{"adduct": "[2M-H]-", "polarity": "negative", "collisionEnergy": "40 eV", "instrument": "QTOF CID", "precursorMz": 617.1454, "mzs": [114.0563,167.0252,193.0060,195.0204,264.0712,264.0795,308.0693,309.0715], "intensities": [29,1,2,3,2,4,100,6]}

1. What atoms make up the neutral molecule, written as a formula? C15H16ClNO4
2. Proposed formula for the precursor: C30H31Cl2N2O8-
3. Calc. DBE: 8
4. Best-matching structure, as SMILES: O=C(NC1(C(=O)O)CCC1)C1COc2ccc(Cl)cc2C1
